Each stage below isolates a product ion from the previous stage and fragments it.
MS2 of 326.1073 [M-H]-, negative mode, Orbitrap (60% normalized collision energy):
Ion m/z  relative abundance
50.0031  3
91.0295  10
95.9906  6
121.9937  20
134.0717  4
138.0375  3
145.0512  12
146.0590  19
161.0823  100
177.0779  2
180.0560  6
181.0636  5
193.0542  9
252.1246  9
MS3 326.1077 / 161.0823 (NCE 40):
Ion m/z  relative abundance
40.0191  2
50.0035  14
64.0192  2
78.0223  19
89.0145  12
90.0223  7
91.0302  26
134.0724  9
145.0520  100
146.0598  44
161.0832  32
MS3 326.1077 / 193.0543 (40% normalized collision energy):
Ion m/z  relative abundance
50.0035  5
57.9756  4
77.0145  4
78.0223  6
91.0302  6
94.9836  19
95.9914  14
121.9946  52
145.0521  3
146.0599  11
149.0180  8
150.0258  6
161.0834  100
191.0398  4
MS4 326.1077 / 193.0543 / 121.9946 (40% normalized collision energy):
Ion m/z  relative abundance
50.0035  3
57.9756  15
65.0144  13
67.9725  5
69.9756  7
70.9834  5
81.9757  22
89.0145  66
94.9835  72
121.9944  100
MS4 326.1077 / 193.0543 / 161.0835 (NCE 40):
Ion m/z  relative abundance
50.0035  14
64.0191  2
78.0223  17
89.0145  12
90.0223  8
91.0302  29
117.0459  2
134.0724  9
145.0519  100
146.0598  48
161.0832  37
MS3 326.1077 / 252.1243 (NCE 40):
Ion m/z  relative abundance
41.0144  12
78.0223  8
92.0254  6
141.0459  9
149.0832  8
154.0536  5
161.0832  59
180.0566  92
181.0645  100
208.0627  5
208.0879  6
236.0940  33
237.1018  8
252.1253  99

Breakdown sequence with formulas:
C16H16N5OS-, minus C8H7NOS gives C8H9N4-
C16H16N5OS-, minus C8H7NO gives C8H9N4S-, minus S gives C8H9N4-
Elemental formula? C16H17N5OS
Predicted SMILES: n12nc(SCC(=O)Nc3ccccc3)ccc1nnc2C(C)C
